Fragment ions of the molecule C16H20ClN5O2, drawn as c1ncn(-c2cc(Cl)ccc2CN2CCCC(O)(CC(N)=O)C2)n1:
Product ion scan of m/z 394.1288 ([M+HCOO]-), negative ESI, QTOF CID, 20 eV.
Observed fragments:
68.0248  49 = C2H2N3-, 165.0216  82, 166.0279  74, 192.0335  760 = C9H7ClN3-,
289.0872  590 = C14H14ClN4O-, 348.1213  999 = C16H19ClN5O2-
Collision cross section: 186.8
